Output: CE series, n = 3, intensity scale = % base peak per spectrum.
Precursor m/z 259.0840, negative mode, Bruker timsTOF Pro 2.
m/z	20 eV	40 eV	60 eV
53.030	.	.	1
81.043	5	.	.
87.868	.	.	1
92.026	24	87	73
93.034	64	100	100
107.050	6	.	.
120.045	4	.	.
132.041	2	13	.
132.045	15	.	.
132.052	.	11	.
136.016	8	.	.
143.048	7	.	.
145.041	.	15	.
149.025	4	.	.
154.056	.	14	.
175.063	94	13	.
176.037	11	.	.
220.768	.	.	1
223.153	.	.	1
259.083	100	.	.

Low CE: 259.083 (C12H11N4O3-) most intense. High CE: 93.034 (C6H5O-) most intense.
ADDUCT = [M-H]-
FRAGMENTS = 175.063 C8H7N4O-; 93.034 C6H5O-; 92.026 C4H2N3-
FORMULA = C12H12N4O3
SMILES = O=C(O)c1cccc(OCc2nnnn2C2CC2)c1
